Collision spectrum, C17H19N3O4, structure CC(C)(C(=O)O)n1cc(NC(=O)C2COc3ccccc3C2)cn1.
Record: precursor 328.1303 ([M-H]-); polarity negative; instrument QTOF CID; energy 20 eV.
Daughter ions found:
strong (>30%): 328.131 [C17H18N3O4-] 147.045 [C9H7O2-] 284.141 [C16H18N3O2-]
medium (5-30%): 257.130 242.094 [C13H12N3O2-] 200.072 124.088 [C6H10N3-] 150.067 [C7H8N3O-] 266.130 [C16H16N3O-]
weak (<5%): 178.099 [C9H12N3O-] 159.045 [C10H7O2-] 136.087 [C7H10N3-] 228.114 [C13H14N3O-] 152.082 [C7H10N3O-] 133.065 [C9H9O-] 188.071
Ion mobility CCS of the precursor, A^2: 179.6
